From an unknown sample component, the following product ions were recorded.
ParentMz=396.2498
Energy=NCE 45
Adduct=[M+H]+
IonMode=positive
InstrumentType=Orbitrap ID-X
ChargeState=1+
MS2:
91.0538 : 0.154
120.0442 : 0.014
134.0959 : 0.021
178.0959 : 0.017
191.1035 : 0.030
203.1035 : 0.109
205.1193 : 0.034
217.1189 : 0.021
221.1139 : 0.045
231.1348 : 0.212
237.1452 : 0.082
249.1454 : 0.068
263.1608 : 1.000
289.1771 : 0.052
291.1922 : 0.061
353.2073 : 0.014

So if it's [M+H]+, the molecule itself is 396.2498 - 1.0073 = 395.2425 Da.
Mass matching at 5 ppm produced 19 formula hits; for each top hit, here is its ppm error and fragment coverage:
C21H37N3S2 -0.9 ppm, 71%
C21H29N7O -2.1 ppm, 100%
C23H32F3NO -2.7 ppm, 100%
C18H38FN3OS2 -3.8 ppm, 61%
Coverage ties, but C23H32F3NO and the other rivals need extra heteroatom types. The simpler C21H29N7O is right (-2.1 ppm; RDBE 11).
The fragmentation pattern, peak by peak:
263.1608 C12H19N6O+, loss of C9H11N
237.1452 C10H17N6O+, loss of C11H13N
231.1348 C11H15N6+, loss of C10H15NO
203.1035 C9H11N6+, loss of C12H19NO
91.0538 C7H7+, loss of C14H23N7O; benzyl/tropylium
Suggested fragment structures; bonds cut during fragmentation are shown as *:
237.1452 *N(*)c1nc(NCCCOC)c2cnn(C)c2n1
231.1348 *CN1CCN(c2nc(*)c3cnn(C)c3n2)CC1
91.0538 *Cc1ccccc1
With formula C21H29N7O, the structure that explains the spectrum is COCCCNc1nc(N2CCN(Cc3ccccc3)CC2)nc2c1cnn2C.
